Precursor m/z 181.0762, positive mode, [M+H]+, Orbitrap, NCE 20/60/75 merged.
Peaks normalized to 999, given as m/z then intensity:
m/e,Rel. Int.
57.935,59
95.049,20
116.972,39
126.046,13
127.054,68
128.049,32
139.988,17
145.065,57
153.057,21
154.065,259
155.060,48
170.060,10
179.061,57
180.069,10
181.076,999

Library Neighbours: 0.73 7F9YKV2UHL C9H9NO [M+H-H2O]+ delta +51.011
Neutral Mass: 180.0687
Formula: C12H8N2
Class: Phenanthrolines
Groups: benzene ring, pyridine
Smiles: c1cnc2c(c1)ccc1cccnc12
Name: 1,10-phenanthroline
